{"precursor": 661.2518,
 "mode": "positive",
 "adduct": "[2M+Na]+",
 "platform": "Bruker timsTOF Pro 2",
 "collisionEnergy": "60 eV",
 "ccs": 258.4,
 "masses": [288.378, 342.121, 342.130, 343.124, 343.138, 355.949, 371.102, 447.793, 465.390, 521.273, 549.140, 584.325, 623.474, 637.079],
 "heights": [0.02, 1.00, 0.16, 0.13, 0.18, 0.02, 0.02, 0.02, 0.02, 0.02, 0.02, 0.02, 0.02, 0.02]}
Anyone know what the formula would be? C19H17N3O2. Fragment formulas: 342.121 C19H17N3NaO2+.
